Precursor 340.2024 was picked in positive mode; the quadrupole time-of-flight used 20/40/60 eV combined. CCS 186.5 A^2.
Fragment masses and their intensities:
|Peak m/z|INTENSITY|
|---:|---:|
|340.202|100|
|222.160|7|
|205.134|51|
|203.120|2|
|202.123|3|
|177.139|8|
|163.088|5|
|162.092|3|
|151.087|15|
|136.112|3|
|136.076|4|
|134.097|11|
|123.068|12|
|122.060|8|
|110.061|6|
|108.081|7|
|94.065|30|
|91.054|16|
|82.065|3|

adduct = [M+H]+
neutral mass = 339.1947
precursor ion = C20H26N3O2+
fragments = 205.134 C12H17N2O+, 177.139 C11H17N2+, 151.087 C8H11N2O+, 134.097 C9H12N+, 123.068 C7H9NO+, 122.060 C7H8NO+, 94.065 C6H8N+, 91.054 C7H7+
diagnostic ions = 91.054 = benzyl/tropylium
formula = C20H25N3O2
rdbe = 10
groups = amide, tertiary amine, benzene ring, pyridine, piperidine
smiles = Cn1ccc(CN2CCC(NC(=O)Cc3ccccc3)CC2)cc1=O
